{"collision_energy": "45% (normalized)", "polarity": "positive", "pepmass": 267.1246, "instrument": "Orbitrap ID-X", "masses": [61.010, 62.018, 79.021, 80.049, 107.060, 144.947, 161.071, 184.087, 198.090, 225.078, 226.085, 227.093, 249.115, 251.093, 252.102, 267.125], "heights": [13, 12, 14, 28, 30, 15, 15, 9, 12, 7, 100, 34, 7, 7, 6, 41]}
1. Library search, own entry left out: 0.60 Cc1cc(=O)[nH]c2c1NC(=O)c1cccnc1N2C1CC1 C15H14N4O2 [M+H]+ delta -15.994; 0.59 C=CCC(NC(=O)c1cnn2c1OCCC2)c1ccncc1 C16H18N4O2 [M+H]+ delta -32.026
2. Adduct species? [M+H]+
3. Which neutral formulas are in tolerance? C15H14N4O (+2.1 ppm), C11H19FO6 (+2.8 ppm), C15H22S2 (+3.9 ppm), C13H19N2O2P (-4.1 ppm), C14H19ClN2O (-4.8 ppm); 10 CHNOPSFCl formulas within 5 ppm
4. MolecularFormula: C15H14N4O
5. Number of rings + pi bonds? 11
6. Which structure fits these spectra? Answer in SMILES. n1cccc2c1N(C1CC1)c1nccc(C)c1NC2=O
7. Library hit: 2-cyclopropyl-7-methyl-2,4,9,15-tetrazatricyclo[9.4.0.03,8]pentadeca-1(15),3(8),4,6,9,11,13-heptaen-10-ol
8. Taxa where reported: Stachybotrys chartarum, Corynandra viscosa
